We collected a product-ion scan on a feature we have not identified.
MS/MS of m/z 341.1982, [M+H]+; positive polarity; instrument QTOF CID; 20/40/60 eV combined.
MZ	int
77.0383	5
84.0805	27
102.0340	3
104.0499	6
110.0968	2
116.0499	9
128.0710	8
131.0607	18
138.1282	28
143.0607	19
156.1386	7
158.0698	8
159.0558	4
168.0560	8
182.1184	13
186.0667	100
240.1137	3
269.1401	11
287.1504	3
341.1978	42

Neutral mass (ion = [M+H]+): 341.1982 - 1.0073 = 340.1909 Da.
10 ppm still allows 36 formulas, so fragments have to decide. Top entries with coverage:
C19H24N4O2 +2.9 ppm, 86%
C9H22F2N10O2 +4.1 ppm, 66%
C14H25ClN8 +5.4 ppm, 66%
C12H21FN10O +7.5 ppm, 42%
C12H29FN6S2 +8.8 ppm, 53%
m/z 128.0710 fits C19H24N4O2 (as C6H10NO2+) and rules out C14H25ClN8.
Looks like C19H24N4O2 is the answer: fragments fit, +2.9 ppm, RDBE 10.
Key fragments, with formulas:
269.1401 C15H17N4O+, loss of C4H8O
186.0667 C10H8N3O+, loss of C9H17NO
182.1184 C10H16NO2+, loss of C9H9N3
168.0560 C10H6N3+, loss of C9H19NO2
158.0698 C9H8N3+, loss of C10H17NO2
143.0607 C9H7N2+, loss of C10H18N2O2
138.1282 C9H16N+, loss of C10H9N3O2
128.0710 C6H10NO2+, loss of C13H15N3
84.0805 C5H10N+, loss of C14H15N3O2; tetrahydropyridinium (piperidine type)
Fragments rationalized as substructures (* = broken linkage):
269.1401 *C1CCN(C(=O)Nc2cnn(-c3ccccc3)c2)CC1
186.0667 *C(=O)Nc1cnn(-c2ccccc2)c1
182.1184 *C(=O)N1CCC(OC2CCC2)CC1
158.0698 *Nc1cnn(-c2ccccc2)c1
ID: c1ccccc1-n1cc(NC(=O)N2CCC(OC3CCC3)CC2)cn1  FORMULA: C19H24N4O2
